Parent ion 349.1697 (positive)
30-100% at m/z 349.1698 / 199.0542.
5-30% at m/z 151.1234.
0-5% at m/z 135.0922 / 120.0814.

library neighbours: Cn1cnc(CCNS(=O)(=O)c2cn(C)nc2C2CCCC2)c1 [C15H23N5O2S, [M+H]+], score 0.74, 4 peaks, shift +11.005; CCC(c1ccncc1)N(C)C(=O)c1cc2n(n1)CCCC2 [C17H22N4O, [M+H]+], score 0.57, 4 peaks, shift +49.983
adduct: [M+H]+
candidate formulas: C17H24N4O2S (+1.2 ppm), C18H25N2O3P (+6.2 ppm), C19H22F2N2O2 (-7.2 ppm), C13H26F2O8 (+8.2 ppm); 57 CHNOPSFCl formulas within 10 ppm
formula: C17H24N4O2S
fragments: 151.1234 C9H15N2+
groups: sulfonamide; pyridine; pyrazole
smiles: Cc1cccnc1CCNS(=O)(=O)c1cn(C)nc1C1CCCC1
instrument: Bruker timsTOF Pro 2
collision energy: 20 eV
ccs: 185.5
